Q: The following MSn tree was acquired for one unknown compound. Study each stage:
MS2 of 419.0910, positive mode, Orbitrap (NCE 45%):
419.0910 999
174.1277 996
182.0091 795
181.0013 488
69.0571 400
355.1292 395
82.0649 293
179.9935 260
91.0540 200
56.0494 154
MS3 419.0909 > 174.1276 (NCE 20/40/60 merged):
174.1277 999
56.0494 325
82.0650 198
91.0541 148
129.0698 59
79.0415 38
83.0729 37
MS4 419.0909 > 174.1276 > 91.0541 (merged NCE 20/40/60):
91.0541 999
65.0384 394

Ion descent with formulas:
C20H23N2O2S3+ -(C8H7NO2S3)-> C12H16N+ -(C5H9N)-> C7H7+
1. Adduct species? [M+H]+
2. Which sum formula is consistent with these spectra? C20H22N2O2S3
3. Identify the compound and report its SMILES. C1CN(S(=O)(=O)c2cc(-c3nc(C)cs3)cs2)CCC1Cc1ccccc1
4. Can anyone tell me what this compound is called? 4-BENZYL-1-{[4-(4-METHYL-1,3-THIAZOL-2-YL)THIOPHEN-2-YL]SULFONYL}PIPERIDINE
